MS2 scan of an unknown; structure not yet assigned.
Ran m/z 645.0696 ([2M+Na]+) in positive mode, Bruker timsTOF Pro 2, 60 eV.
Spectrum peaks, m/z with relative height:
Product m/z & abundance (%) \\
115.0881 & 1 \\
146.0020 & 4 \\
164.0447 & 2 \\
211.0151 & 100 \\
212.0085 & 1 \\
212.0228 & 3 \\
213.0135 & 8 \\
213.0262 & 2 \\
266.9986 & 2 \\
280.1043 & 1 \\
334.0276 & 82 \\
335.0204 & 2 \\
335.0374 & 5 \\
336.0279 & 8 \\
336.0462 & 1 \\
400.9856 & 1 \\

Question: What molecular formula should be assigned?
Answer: C12H13N3O3S2
Question: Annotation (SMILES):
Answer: Cc1ccsc1-c1nnc(SCCN2CCOC2=O)o1
